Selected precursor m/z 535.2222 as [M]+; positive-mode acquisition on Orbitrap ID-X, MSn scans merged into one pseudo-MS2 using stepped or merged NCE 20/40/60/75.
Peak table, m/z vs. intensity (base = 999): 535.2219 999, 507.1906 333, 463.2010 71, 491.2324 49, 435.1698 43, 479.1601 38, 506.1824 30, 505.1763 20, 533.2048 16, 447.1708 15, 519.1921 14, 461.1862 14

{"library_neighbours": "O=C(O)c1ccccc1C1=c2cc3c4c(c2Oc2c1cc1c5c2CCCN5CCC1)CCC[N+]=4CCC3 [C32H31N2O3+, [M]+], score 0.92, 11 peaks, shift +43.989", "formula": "C33H31N2O5+", "fragments": "507.1906 C31H27N2O5+; 491.2324 C32H31N2O3+; 479.1601 C29H23N2O5+; 463.2010 C30H27N2O3+; 435.1698 C28H23N2O3+", "class": "Organoheterocyclic compounds > Benzopyrans > 1-benzopyrans", "smiles": "O=C(O)c1ccc(C2=c3cc4c5c(c3Oc3c2cc2c6c3CCCN6CCC2)CCC[N+]=5CCC4)c(C(=O)O)c1"}
